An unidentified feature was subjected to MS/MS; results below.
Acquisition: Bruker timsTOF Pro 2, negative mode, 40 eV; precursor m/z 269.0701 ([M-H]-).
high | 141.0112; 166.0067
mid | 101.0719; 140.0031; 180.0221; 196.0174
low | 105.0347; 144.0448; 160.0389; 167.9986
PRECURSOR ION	C12H14ClN2O3-
FORMULA	C12H15ClN2O3
SMILES	CCNC(=O)CNC(=O)c1cc(Cl)c(O)cc1C
